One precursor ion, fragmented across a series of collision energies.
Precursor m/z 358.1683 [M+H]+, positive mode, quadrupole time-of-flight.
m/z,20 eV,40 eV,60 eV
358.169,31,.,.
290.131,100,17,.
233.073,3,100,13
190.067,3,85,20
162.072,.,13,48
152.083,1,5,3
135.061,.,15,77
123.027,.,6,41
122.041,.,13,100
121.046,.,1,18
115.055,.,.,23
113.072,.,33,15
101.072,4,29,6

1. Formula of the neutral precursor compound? C18H20FN5O2
2. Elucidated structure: C(=O)(NCCCn1ccnc1)NCCc1coc(-c2ccc(F)cc2)n1
